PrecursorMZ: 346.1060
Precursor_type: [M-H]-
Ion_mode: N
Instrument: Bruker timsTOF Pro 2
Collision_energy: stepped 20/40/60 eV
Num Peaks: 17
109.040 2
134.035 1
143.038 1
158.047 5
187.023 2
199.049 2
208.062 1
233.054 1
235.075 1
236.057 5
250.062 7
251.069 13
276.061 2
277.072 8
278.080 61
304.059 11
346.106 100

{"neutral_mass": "347.1131", "precursor_ion": "C17H12N7O2-", "fragments": "304.059 C14H6N7O2-; 278.080 C13H8N7O-; 158.047 C7H4N5-", "formula": "C17H13N7O2", "rdbe": "15", "groups": "amide, pyridine, imidazole", "smiles": "O=C(Nc1cc(-c2nc(-c3cnc4cnccn34)no2)ccn1)C1CC1"}
